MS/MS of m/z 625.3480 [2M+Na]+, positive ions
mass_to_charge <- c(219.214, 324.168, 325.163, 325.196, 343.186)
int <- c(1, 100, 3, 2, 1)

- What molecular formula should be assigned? C17H23N3O2
- Formula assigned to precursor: C34H46N6NaO4+
- MS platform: Bruker timsTOF Pro 2
- Which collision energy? 20/40/60 eV combined
- CCS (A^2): 261.7
